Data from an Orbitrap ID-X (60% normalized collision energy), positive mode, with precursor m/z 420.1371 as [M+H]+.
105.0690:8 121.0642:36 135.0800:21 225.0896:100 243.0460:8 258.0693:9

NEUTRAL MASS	419.1304
CANDIDATE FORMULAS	C22H23ClFNO4 (-0.3 ppm), C23H21N3O3S (-1.3 ppm), C31H17NO (-2.8 ppm), C16H21N9OS2 (-2.9 ppm), C21H20F3N3OS (+4.5 ppm); 93 CHNOPSFCl formulas within 5 ppm
FORMULA	C23H21N3O3S
SMILES	COc1cccc(CCC(=O)Nc2ccc3c(c2)Sc2ncccc2C(=O)N3C)c1
